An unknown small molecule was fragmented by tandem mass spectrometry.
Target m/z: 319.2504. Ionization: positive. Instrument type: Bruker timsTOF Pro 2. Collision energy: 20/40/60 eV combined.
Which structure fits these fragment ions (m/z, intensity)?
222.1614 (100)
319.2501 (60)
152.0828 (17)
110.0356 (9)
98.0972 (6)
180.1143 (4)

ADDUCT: [M+H]+
NEUTRAL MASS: 318.2420
PRECURSOR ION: C18H31N4O+
FRAGMENTS: 222.1614 C12H20N3O+, 152.0828 C7H10N3O+, 98.0972 C6H12N+
FORMULA: C18H30N4O
RDBE: 6
GROUPS: urea; pyrazole
SMILES: CC(C)c1c(NC(=O)N2CCC=C(C)C2)cnn1CCC(C)C
